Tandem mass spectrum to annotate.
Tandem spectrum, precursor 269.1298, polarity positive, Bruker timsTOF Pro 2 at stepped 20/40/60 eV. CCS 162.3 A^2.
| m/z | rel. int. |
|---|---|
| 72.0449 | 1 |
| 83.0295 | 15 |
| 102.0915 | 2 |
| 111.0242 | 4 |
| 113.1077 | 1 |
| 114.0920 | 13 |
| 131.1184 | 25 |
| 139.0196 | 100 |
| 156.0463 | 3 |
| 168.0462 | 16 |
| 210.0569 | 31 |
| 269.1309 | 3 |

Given [M+H]+, one obtains M = 269.1298 - 1.0073 = 268.1225 Da.
Elemental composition C13H17FN2O3 (+0.8 ppm, RDBE 6), picked from 21 formulas within 10 ppm.
MS2 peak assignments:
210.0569 C10H9FNO3+, loss of C3H9N
168.0462 C8H7FNO2+, loss of C5H11NO
139.0196 C7H4FO2+, loss of C6H14N2O
131.1184 C6H15N2O+, loss of C7H3FO2
114.0920 C6H12NO+, loss of C7H6FNO2
111.0242 C6H4FO+, loss of C7H14N2O2
83.0295 C5H4F+, loss of C8H14N2O3
Identified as CCCNC(=O)CCNC(=O)c1c(O)cccc1F (molecular formula C13H17FN2O3).
